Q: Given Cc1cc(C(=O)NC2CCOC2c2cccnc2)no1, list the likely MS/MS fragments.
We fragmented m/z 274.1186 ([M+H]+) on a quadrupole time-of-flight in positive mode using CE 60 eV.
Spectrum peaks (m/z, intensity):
       M/Z     I(rel)        ion
   78.0341         26     C5H4N+
   80.0497         74     C5H6N+
   92.0497         59     C6H6N+
   93.0573         69     C6H7N+
   94.0651         26     C6H8N+
  108.0448        100    C6H6NO+
  110.0246         35   C5H4NO2+
  117.0579         26     C8H7N+
  118.0656         42     C8H8N+
  120.0446         34    C7H6NO+
  130.0647         27     C9H8N+
  159.0560         33   C9H7N2O+
Collision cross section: 165.5
